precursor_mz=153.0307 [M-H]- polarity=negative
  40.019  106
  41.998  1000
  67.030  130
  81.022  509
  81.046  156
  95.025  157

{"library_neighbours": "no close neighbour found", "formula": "C6H6N2O3", "smiles": "C(C(=O)O)n1cnccc1=O", "instrument": "Orbitrap ID-X", "collision_energy": "60% (normalized)"}
